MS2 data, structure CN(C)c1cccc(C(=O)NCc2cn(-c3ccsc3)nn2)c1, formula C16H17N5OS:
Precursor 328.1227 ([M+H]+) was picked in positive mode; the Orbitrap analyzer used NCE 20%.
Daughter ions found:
148.075  100
328.123  14
136.021  10
201.102  8
165.102  5
154.032  3
